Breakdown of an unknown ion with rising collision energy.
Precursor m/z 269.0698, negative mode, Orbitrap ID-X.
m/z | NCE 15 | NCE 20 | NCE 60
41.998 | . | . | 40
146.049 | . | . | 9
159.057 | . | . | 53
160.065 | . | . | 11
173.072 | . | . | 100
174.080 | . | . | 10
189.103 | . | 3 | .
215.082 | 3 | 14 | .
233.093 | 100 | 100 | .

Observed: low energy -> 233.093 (C12H13N2O3-) base peak; high energy -> 173.072 (C10H9N2O-) base peak.
ADDUCT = [M+Cl]-
FRAGMENTS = 233.093 C12H13N2O3-; 215.082 C12H11N2O2-; 174.080 C10H10N2O-; 173.072 C10H9N2O-; 160.065 C9H8N2O-; 159.057 C9H7N2O-
FORMULA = C12H14N2O3
NAME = 3-{trimethyl-[1,2]oxazolo[5,4-b]pyridin-5-yl}propanoic acid
SMILES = Cc1nc2onc(C)c2c(C)c1CCC(=O)O
